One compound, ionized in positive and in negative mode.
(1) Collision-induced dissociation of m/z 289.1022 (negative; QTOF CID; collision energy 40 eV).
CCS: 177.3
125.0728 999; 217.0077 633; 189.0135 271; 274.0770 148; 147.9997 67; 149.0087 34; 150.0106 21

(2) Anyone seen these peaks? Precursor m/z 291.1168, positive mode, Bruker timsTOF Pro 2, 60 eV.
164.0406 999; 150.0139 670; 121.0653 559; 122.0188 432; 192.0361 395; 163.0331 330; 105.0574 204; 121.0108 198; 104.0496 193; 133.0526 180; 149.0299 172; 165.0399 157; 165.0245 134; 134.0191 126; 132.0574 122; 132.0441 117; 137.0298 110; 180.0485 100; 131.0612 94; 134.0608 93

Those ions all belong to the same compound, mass 290.1095 from 289.1022 as [M-H]-; 290.1095 from 291.1168 as [M+H]+.
What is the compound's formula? C15H18N2O2S. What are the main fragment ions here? from the [M-H]- precursor, 274.0770 C14H14N2O2S-; 217.0077 C10H5N2O2S-; 189.0135 C9H5N2OS-. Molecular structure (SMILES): COc1ccc(-c2csc(NC(=O)C(C)(C)C)n2)cc1.
